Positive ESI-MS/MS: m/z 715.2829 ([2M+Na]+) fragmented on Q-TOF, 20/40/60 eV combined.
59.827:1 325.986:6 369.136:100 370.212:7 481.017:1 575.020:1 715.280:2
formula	C17H22N4O2S
rdbe	9
